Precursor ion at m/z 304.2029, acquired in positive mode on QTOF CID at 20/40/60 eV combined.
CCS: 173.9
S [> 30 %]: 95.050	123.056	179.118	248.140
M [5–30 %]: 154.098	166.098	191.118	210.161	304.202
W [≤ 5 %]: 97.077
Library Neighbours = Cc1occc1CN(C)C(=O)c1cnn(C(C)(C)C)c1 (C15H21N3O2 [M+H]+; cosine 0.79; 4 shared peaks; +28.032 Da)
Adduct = [M+H]+
Neutral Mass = 303.1947
Formula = C17H25N3O2
Precursor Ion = C17H26N3O2+
Smiles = CCc1c(C(=O)N(C)Cc2ccoc2C)cnn1C(C)(C)C
